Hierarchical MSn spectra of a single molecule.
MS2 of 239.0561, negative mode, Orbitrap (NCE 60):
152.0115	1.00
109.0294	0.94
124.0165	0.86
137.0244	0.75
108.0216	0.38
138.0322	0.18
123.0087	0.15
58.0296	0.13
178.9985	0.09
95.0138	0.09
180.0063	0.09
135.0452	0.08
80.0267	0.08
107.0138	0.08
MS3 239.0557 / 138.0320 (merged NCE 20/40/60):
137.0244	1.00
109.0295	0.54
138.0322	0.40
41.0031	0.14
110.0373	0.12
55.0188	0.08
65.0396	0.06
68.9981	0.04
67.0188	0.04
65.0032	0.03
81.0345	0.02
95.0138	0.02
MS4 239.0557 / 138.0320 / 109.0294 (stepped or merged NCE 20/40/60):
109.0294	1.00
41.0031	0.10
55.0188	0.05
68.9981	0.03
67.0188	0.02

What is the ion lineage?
C11H11O6-, minus C4H5O3 gives C7H6O3-, minus CHO gives C6H5O2-
Adduct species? [M-H]-. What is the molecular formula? C11H12O6. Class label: Benzenoids > Benzene and substituted derivatives > Benzoic acids and derivatives. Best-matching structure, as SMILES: COc1c(O)cc2c(c1O)C(C(C)O)OC2=O.
